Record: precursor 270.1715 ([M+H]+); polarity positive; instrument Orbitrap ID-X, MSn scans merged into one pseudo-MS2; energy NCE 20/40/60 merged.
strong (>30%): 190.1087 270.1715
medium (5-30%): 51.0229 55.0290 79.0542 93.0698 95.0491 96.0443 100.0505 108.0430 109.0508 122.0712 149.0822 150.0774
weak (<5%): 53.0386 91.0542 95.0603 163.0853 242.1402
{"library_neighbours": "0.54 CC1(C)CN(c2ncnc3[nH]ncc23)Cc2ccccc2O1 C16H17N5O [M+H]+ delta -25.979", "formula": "C15H19N5", "fragments": "190.1087 C9H12N5+, 150.0774 C6H8N5+, 93.0698 C7H9+", "smiles": "Cc1nc(NCC2CC3C=CC2CC3)cc2nncn12"}
